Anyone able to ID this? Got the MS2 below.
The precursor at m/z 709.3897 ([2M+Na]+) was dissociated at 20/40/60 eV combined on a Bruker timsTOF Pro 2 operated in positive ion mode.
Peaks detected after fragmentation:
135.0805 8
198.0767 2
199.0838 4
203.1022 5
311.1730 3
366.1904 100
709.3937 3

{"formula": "C18H25N5O2", "groups": "methoxy, benzene ring", "smiles": "COCc1ccc(Cn2nnnc2N2CCOCC3(CCC3)C2)cc1"}
